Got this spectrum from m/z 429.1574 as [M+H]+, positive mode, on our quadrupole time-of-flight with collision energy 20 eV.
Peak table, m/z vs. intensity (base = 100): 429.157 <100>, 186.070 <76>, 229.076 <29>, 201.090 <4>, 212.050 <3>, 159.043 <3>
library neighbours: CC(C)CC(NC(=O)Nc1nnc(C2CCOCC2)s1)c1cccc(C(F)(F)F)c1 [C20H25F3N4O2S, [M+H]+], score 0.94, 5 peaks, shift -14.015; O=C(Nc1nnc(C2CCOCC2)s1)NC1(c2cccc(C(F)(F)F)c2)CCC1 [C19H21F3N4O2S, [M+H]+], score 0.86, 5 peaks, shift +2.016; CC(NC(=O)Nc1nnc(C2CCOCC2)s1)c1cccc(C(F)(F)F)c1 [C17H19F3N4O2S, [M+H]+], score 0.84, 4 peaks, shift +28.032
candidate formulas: C20H29Cl2F3O2 (+1.1 ppm), C19H23F3N4O2S (+1.7 ppm), C19H26F2N4OS2 (-3.5 ppm), C23H28Cl2F2O (+3.7 ppm); 205 CHNOPSFCl formulas within 10 ppm
formula: C19H23F3N4O2S
name: 3-[5-(oxan-4-yl)-1,3,4-thiadiazol-2-yl]-1-{1-[3-(trifluoromethyl)phenyl]butyl}urea
smiles: CCCC(NC(=O)Nc1nnc(C2CCOCC2)s1)c1cccc(C(F)(F)F)c1
